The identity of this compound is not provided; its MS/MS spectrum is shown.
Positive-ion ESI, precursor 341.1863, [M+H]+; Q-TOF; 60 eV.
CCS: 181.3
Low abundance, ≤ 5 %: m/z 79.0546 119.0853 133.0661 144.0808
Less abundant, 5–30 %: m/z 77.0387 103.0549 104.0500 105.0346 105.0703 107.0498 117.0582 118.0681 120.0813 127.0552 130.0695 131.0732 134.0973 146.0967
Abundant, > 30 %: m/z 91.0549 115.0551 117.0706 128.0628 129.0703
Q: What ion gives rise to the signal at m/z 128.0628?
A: C10H8+
Q: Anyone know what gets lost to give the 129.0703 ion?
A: C10H16N2O3
Q: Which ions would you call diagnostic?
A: 107.0498 = hydroxybenzyl; 91.0549 = benzyl/tropylium
Q: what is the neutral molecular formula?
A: C20H24N2O3
Q: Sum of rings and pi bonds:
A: 10
Q: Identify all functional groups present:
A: phenol; urea; benzene ring
Q: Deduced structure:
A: O=C(NCCCc1ccc(O)cc1)NC1CCOC1c1ccccc1
Q: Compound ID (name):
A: 1-[3-(4-hydroxyphenyl)propyl]-3-(2-phenyloxolan-3-yl)urea
